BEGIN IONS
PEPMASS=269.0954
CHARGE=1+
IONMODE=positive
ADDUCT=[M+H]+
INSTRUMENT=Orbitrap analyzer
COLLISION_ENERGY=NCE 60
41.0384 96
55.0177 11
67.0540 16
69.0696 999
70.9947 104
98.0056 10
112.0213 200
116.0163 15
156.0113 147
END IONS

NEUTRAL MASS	268.0882
PRECURSOR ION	C12H17N2O3S+
FRAGMENTS	156.0113 C6H6NO2S+; 112.0213 C5H6NS+; 69.0696 C5H9+
FORMULA	C12H16N2O3S
SMILES	O=C(O)Cc1csc(CNC(=O)C2CCCC2)n1
